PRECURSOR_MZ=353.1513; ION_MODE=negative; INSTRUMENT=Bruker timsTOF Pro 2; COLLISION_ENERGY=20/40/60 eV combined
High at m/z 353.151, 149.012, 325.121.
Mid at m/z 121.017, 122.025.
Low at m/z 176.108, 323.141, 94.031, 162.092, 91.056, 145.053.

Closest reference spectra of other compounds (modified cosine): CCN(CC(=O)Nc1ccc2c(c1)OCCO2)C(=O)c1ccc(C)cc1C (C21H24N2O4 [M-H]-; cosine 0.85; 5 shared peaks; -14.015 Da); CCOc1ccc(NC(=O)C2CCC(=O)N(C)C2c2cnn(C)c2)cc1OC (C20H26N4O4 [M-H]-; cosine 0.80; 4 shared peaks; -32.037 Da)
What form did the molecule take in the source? [M-H]-
Formula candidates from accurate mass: C12H24ClFN6O3 (+0.9 ppm), C20H22N2O4 (+1.7 ppm), C8H22F4N8OS (+3.5 ppm), C15H22F4N2O3 (+5.4 ppm); 67 CHNOPSFCl formulas within 10 ppm
Molecular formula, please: C20H22N2O4
Annotate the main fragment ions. 325.121 C18H17N2O4-; 149.012 C7H3NO3-; 121.017 C6H3NO2-
Annotated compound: N-(2,3-dihydro-1,4-benzodioxin-6-yl)-2-[N-ethyl-1-(3-methylphenyl)formamido]acetamide
Annotated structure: CCN(CC(=O)Nc1ccc2c(c1)OCCO2)C(=O)c1cccc(C)c1
